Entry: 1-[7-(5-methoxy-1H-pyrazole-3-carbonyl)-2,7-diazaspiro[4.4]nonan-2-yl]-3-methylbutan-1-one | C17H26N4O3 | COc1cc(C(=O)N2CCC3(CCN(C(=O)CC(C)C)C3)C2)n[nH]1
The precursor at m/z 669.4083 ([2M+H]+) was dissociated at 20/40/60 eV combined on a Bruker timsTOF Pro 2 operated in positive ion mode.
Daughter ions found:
112.100:3 211.182:10 222.125:3 251.151:23 335.208:100
